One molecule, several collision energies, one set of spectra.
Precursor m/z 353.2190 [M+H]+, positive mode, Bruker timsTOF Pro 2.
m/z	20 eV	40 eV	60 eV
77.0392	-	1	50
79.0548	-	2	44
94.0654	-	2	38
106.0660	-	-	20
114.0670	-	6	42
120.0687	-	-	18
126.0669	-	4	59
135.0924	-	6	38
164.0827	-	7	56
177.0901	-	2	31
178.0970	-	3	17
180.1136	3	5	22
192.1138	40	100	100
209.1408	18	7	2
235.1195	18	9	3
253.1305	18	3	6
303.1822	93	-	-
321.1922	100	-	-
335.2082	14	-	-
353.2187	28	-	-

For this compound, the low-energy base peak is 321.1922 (C16H25N4O3+) and the high-energy base peak is 192.1138 (C10H14N3O+).
{"formula": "C17H28N4O4", "smiles": "COC1(CC(=O)NCC2CC(c3nn(C)c(=O)n3C)CC2O)CCC1"}
